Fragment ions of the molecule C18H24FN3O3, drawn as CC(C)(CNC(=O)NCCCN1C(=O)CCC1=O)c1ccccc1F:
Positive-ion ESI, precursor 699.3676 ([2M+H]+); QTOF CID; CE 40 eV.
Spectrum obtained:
peaks <- data.frame(moz = c(140.0713, 157.0980, 168.1182, 183.0769),
  abundance = c(23, 100, 22, 15),
  ann = c(NA, "C7H13N2O2+", "C10H15FN+", "C8H11N2O3+"))
CCS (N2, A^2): 269.3
